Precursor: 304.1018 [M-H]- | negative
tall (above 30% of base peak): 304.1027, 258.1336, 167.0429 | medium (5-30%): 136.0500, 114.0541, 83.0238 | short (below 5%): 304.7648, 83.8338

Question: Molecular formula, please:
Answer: C14H13F2N5O
Question: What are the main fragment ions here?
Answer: 167.0429 C8H5F2N2-; 136.0500 C6H6N3O-; 83.0238 C3H3N2O-
Question: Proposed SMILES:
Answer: C1(C#N)CNCC1NC(=O)c1c(C(F)F)nc2ccccn12
Question: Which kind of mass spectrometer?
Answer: Bruker timsTOF Pro 2
Question: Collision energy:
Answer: 20 eV
Question: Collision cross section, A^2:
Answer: 173.9
